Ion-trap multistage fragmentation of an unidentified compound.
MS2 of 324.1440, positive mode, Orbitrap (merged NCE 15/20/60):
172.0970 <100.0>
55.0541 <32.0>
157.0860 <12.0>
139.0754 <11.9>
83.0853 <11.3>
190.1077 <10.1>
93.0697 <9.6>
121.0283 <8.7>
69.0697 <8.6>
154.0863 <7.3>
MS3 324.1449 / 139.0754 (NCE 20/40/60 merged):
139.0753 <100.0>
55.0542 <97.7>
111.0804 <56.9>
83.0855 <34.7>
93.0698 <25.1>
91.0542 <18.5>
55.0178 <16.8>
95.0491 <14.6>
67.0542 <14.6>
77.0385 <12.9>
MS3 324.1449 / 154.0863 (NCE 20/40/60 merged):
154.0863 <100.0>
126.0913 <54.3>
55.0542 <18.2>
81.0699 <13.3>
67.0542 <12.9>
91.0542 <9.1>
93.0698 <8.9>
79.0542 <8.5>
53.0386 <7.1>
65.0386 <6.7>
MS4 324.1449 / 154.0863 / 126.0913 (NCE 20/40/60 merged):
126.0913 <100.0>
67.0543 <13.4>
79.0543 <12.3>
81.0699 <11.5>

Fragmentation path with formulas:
C16H22NO6+, minus C8H11NO4 gives C8H11O2+
C16H22NO6+, minus C8H10O4 gives C8H12NO2+, minus CO gives C7H12NO+
ADDUCT: [M+H]+
FORMULA: C16H21NO6
SMILES: COC(=O)c1ccc(OC(=O)CCCCCCC(=O)NO)cc1
NAME: Remetinostat
